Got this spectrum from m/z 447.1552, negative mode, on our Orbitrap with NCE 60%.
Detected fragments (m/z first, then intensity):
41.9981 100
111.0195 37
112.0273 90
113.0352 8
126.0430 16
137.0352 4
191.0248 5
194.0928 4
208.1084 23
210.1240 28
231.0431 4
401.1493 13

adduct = [M+HCOO]-
candidate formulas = C19H23ClN6O2 (-0.3 ppm), C19H31ClN2OS2 (+0.9 ppm), C17H19FN8O3 (+1.4 ppm); 69 CHNOPSFCl formulas within 5 ppm
formula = C19H23ClN6O2
neutral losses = CH2O2 (formic acid from the adduct) to 401.1493
smiles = Cn1c(CN2CCC(C3(C)NC(=O)NC3=O)CC2)nnc1-c1ccc(Cl)cc1
